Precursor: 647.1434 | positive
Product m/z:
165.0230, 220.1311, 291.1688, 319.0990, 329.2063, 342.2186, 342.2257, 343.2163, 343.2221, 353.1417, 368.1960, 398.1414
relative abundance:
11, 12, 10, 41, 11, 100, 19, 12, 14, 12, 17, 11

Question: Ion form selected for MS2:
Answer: [2M+H]+
Question: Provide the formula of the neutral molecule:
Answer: C14H14ClN3O4
Question: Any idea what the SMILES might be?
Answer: CC1CN(C(=O)c2cnn3cccc(Cl)c23)CC(C(=O)O)O1
Question: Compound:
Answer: rac-(2R,6R)-4-{4-chloropyrazolo[1,5-a]pyridine-3-carbonyl}-6-methylmorpholine-2-carboxylic acid
Question: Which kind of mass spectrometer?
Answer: Bruker timsTOF Pro 2
Question: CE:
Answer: stepped 20/40/60 eV
Question: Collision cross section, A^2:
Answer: 250.8
